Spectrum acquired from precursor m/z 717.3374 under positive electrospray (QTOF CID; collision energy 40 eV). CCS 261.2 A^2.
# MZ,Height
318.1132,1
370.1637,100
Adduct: [2M+Na]+
Best-fit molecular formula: C19H25NO5
